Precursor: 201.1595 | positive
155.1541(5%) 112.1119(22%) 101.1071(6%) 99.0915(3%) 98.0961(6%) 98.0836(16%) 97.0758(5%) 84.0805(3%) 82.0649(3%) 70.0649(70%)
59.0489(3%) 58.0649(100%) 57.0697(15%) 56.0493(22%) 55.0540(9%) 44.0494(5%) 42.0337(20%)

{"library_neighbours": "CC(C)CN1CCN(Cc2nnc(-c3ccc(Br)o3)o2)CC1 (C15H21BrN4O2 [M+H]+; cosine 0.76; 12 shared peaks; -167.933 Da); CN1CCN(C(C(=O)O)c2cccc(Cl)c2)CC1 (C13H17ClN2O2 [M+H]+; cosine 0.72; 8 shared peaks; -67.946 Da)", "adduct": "[M+H]+", "formula": "C10H20N2O2", "fragments": "112.1119 C7H14N+; 70.0649 C4H8N+; 58.0649 C3H8N+; 56.0493 C3H6N+; 42.0337 C2H4N+", "rdbe": "2", "smiles": "C1CN(C)CCN1C(C(=O)O)C(C)C", "instrument": "Orbitrap ID-X", "collision_energy": "60% (normalized)"}
